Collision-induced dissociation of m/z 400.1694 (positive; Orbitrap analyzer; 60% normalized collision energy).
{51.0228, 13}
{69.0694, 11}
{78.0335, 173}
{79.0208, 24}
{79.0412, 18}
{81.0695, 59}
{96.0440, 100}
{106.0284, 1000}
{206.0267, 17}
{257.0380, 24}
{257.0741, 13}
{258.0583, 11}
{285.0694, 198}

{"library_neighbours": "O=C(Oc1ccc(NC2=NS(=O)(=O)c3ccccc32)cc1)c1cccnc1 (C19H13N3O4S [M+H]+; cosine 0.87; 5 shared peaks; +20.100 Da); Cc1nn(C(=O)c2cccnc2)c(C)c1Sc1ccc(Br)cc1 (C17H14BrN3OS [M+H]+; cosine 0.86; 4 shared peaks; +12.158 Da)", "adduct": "[M+H]+", "neutral_mass": "399.1617", "formula": "C21H25N3O3S", "fragments": "285.0694 C15H13N2O2S+; 106.0284 C6H4NO+; 96.0440 C5H6NO+; 81.0695 C6H9+; 78.0335 C5H4N+", "smiles": "O=C(Nc1sc2c(c1C(=O)NC1CCC(O)CC1)CCCC2)c1cccnc1"}
